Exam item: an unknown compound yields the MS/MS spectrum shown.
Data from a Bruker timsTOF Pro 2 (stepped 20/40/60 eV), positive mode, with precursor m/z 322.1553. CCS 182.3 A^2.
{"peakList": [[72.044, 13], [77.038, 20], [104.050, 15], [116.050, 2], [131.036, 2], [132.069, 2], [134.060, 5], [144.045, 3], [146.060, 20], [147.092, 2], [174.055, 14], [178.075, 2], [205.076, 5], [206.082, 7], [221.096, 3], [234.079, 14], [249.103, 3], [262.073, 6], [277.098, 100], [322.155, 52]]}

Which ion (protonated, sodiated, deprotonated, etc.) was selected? [M+H]+
Neutral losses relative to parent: C2H7N (dimethylamine or ethylamine) to 277.098
What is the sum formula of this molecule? C19H19N3O2
Elucidated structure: c1cccc(-n2cc(C(=O)N(C)C)c(-c3ccc(OC)cc3)n2)c1
